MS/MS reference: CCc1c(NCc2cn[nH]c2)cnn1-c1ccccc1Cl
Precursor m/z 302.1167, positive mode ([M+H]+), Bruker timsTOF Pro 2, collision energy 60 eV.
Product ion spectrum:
No.,Product m/z,height %,ion
1,81.045,100.0,C4H5N2+
2,169.076,53.1,C11H9N2+
3,95.060,38.1,C5H7N2+
4,111.000,33.5,C6H4Cl+
5,143.073,25.5,
6,138.011,23.1,
7,115.054,13.6,
8,130.066,9.7,
9,166.042,9.6,
10,142.065,7.8,
11,155.061,7.1,C10H7N2+
12,164.027,6.7,
13,128.050,6.4,
14,145.077,6.2,
15,75.023,6.1,C6H3+
16,80.050,6.0,C5H6N+
17,178.042,5.9,
CCS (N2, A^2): 169.8
